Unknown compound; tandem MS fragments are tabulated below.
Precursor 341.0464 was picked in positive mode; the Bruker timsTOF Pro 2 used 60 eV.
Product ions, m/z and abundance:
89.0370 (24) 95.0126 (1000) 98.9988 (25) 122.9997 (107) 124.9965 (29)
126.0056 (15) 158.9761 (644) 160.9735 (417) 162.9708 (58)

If [M+H]+ is correct, the neutral compound is 341.0464 - 1.0073 = 340.0391 Da.
Elemental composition C15H14Cl2N2O3 (+2.9 ppm, RDBE 9), picked from 135 formulas within 10 ppm.
The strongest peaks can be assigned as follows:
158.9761 C7H5Cl2+, loss of C8H10N2O3
122.9997 C7H4Cl+, loss of C8H11ClN2O3
95.0126 C5H3O2+, loss of C10H12Cl2N2O
Annotation: c1cc(Cl)cc(Cl)c1CN(C)C(=O)CNC(=O)c1ccco1, C15H14Cl2N2O3
